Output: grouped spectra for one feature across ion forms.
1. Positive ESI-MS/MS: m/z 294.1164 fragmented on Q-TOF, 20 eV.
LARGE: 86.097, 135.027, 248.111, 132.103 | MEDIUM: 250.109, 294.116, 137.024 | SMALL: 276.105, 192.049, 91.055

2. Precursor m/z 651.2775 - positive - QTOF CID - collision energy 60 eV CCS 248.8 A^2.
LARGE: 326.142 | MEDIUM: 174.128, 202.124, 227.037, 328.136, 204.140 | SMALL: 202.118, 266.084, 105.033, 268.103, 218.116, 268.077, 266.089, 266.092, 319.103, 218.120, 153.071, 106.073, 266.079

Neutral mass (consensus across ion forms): 325.1353 from 294.1164 as [M+H-CH3OH]+; 325.1351 from 651.2775 as [2M+H]+
FORMULA	C16H23NO4S
FRAGMENTS	from the [M+H-CH3OH]+ precursor, 248.111 C14H18NOS+, 86.097 C5H12N+
NAME	1-[4-(2-methoxyethanesulfonyl)benzoyl]-3-methylpiperidine
SMILES	COCCS(=O)(=O)c1ccc(C(=O)N2CCCC(C)C2)cc1
